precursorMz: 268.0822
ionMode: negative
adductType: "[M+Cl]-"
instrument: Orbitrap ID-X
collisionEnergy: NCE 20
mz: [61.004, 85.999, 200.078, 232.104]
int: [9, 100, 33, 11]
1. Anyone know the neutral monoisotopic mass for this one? 233.1124
2. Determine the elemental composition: C7H15N5O4
3. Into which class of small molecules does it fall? Carboxylic acids and derivatives / Amino acids, peptides, and analogues
4. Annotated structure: COC(=O)C(N)CCCN=C(N)N[N+](=O)[O-]
